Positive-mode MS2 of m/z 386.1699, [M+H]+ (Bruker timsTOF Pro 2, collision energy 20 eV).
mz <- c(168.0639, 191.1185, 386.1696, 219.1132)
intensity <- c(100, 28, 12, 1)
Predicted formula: C18H22F3N3O3. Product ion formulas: 191.1185 C11H15N2O+; 168.0639 C6H9F3NO+. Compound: 1-(4-methylphenyl)-4-[4-(2,2,2-trifluoroethyl)morpholine-3-carbonyl]piperazin-2-one. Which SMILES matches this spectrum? Cc1ccc(N2CCN(C(=O)C3COCCN3CC(F)(F)F)CC2=O)cc1.
